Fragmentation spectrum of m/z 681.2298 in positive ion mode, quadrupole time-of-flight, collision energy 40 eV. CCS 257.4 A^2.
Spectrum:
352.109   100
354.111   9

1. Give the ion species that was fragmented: [2M+Na]+
2. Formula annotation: C17H19N3O2S
